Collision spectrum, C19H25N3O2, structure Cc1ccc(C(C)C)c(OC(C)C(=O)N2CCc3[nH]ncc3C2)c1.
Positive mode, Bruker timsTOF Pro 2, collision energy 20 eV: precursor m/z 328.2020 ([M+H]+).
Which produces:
{"mz": [95.061,107.061,122.072,124.087,138.103,149.096,150.103,163.076,175.112,177.128,178.098,179.106,286.156,300.208,310.192,328.203],
 "intensity": [0.032,0.072,0.450,0.332,0.051,0.026,0.104,0.025,0.036,0.375,0.188,0.200,0.390,0.049,0.044,1.000],
 "annotation": ["C5H7N2+","C6H7N2+","C6H8N3+","C6H10N3+","C7H12N3+","C10H13O+","C8H12N3+","C10H11O2+","C12H15O+","C12H17O+","C9H12N3O+","","C16H20N3O2+","C18H26N3O+","C19H24N3O+","C19H26N3O2+"]}
CCS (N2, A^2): 179.4
